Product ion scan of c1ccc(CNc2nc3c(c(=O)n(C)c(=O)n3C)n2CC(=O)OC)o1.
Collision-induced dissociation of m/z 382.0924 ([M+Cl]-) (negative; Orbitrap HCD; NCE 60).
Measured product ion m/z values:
- Mid (5–30 %): 314.0909 234.0631 [C9H8N5O3-] 232.0485 204.0524 [C8H6N5O2-]
- High (> 30 %): 233.0554 218.0681 [C9H8N5O2-]
